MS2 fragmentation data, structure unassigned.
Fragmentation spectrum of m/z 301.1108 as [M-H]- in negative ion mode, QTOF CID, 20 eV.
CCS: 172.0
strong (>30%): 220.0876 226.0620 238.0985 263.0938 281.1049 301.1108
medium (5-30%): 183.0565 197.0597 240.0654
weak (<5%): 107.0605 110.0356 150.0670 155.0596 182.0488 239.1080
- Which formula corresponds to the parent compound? C15H15FN4O2
- What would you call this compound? N3-cyclopropyl-N3-[(2-fluorophenyl)methyl]-1H-pyrazole-3,5-dicarboxamide
- SMILES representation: C1(N(Cc2ccccc2F)C(=O)c2cc(C(N)=O)[nH]n2)CC1
